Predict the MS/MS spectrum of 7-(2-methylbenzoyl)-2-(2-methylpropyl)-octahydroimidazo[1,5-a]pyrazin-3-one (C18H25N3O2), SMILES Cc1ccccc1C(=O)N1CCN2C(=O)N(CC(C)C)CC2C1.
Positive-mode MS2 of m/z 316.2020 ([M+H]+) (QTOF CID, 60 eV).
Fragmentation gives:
65.0388,5.0% (C5H5+);91.0544,100.0% (C7H7+);103.0180,2.8% (C7H3O+);
119.0497,16.7% (C8H7O+)
CCS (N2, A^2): 179.6
